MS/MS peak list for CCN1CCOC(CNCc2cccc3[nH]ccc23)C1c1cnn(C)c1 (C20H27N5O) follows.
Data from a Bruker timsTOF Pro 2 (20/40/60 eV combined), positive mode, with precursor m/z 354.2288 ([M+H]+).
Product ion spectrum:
+ (0-5%) at m/z 103.0550 / 109.0766 [C6H9N2+] / 159.0922 [C10H11N2+] / 354.2298 [C20H28N5O+].
++ (5-30%) at m/z 72.0819 [C4H10N+] / 125.0717 [C6H9N2O+] / 225.1719 [C11H21N4O+].
+++ (30-100%) at m/z 130.0659 [C9H8N+] / 196.1454 [C10H18N3O+].
Collision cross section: 182.5
